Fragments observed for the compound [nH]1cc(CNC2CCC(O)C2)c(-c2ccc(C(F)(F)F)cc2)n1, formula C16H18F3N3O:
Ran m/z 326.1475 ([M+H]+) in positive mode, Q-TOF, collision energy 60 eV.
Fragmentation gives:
No., mz, Height [%], Ion
1, 84.0814, 21, C5H10N+
2, 102.0918, 22, C5H12NO+
3, 129.0575, 13, 
4, 145.0264, 40, C7H4F3+
5, 151.0359, 38, 
6, 155.0613, 19, 
7, 156.0680, 12, C10H8N2+
8, 158.0405, 51, 
9, 165.0402, 13, 
10, 171.0425, 32, 
11, 178.0472, 83, 
12, 181.0268, 6, 
13, 184.0378, 9, 
14, 185.0463, 24, 
15, 188.0320, 6, 
16, 196.0371, 14, C10H5F3N+
17, 198.0534, 100, 
18, 205.0580, 16, 
19, 208.0373, 59, C11H5F3N+
20, 225.0653, 22, C11H8F3N2+
